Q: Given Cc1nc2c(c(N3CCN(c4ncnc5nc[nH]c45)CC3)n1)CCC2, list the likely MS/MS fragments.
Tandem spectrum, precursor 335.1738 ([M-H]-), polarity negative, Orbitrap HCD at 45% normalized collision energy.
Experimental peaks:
148.0872	999	C8H10N3-
160.0616	495
335.1736	342	C17H19N8-
186.0782	280	C9H8N5-
